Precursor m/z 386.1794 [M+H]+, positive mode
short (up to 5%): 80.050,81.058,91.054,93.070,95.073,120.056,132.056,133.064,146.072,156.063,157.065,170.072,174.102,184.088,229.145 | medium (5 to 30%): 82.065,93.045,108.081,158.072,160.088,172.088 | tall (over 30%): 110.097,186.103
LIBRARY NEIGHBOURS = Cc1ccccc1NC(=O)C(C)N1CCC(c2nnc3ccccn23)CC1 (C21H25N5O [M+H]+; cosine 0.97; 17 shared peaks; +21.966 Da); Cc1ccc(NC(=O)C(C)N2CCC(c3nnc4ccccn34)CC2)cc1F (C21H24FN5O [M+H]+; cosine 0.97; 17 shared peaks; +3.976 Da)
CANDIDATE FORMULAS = C20H21F2N5O (+1.8 ppm), C19H26ClF2N3O (-2.9 ppm), C16H30Cl2FN3O2 (+5.7 ppm); 76 CHNOPSFCl formulas within 10 ppm
FORMULA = C20H21F2N5O
SMILES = CC(C(=O)Nc1cc(F)ccc1F)N1CCC(c2nnc3ccccn23)CC1
NAME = N-(2,5-difluorophenyl)-2-(4-{[1,2,4]triazolo[4,3-a]pyridin-3-yl}piperidin-1-yl)propanamide
INSTRUMENT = Bruker timsTOF Pro 2
COLLISION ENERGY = 60 eV
CCS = 192.4
